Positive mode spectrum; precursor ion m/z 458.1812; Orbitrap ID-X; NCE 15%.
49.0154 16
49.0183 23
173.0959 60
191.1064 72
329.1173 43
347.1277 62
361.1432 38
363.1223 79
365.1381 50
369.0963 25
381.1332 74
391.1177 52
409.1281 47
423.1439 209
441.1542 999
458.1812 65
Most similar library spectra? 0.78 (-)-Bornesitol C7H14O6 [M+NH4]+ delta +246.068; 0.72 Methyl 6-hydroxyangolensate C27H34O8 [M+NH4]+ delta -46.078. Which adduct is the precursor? [M+NH4]+. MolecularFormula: C24H24O8. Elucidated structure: COC(=O)C1(Cc2ccc(O)c(CC3OC3(C)C)c2)OC(=O)C(O)=C1c1ccc(O)cc1. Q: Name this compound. Butyrolactone III. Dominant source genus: Aspergillus.
